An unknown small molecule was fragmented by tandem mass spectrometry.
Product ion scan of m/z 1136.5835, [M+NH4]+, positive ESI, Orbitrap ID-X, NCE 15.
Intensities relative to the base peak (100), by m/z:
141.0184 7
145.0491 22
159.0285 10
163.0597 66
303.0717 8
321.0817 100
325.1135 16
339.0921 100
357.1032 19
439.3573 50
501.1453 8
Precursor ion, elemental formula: C54H90NO24+. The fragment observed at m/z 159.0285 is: C6H7O5+. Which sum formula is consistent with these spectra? C54H86O24. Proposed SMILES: CC1(C)CCC2(C(=O)OC3OC(CO)C(O)C(O)C3O)CCC3(C)C(=CCC4C5(C)CCC(OC6OC(C(=O)O)C(OC7OC(CO)C(O)C(O)C7O)C(OC7OC(CO)C(O)C(O)C7O)C6O)C(C)(C)C5CCC43C)C2C1.
